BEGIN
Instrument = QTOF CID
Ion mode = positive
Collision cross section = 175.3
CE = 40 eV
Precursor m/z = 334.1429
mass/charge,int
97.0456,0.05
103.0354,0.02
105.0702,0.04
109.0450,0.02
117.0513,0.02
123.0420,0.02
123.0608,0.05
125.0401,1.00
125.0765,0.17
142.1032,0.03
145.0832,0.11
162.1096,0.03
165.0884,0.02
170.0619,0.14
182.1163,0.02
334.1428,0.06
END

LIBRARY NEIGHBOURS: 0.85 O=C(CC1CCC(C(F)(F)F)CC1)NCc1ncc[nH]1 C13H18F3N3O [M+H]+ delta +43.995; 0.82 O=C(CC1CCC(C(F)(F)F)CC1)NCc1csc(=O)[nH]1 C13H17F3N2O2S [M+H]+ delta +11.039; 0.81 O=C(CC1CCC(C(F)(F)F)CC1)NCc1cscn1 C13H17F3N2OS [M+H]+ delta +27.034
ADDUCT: [M+H]+
FORMULA: C16H19F4NO2
DIAGNOSTIC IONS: 109.0450 = fluorobenzyl
SMILES: O=C(Cc1ccc(O)c(F)c1)NCC1CCCC(C(F)(F)F)C1
